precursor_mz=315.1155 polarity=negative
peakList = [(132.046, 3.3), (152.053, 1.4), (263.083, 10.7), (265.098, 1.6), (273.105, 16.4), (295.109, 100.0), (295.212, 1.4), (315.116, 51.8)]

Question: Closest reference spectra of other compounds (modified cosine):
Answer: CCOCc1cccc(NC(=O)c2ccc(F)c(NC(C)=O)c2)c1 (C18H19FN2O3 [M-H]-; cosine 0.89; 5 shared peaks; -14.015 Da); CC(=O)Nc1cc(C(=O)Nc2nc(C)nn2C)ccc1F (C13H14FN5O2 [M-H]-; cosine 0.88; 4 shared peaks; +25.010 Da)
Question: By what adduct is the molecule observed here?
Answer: [M-H]-
Question: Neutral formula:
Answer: C17H17FN2O3
Question: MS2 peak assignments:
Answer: 295.109 C17H15N2O3-; 273.105 C15H14FN2O2-; 132.046 C8H6NO-
Question: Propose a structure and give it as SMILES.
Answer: COCc1ccc(NC(=O)c2ccc(F)c(NC(C)=O)c2)cc1
Question: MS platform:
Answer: Bruker timsTOF Pro 2
Question: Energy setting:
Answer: 20 eV
Question: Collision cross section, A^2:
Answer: 180.7
